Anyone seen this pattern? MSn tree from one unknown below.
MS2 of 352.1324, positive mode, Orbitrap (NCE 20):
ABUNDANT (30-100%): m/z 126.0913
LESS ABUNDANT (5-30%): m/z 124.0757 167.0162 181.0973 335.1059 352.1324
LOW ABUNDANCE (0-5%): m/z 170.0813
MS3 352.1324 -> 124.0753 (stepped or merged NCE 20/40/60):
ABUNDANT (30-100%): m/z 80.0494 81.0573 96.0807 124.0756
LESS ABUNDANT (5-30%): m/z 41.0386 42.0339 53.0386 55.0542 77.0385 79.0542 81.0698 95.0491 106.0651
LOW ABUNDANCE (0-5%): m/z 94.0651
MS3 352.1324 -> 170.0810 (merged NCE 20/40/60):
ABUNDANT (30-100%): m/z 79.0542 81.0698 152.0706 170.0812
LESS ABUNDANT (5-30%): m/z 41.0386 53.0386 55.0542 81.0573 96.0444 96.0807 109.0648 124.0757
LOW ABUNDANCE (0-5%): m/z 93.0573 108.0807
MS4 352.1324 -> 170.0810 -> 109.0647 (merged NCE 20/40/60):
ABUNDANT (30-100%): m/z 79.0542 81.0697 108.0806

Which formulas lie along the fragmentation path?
C16H22N3O4S+ -(C9H12N2O3S)-> C7H10NO+
Adduct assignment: [M+H]+. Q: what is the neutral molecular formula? C16H21N3O4S. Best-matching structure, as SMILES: CCC1=C(C)CN(C(=O)NCCc2ccc(S(N)(=O)=O)cc2)C1=O.
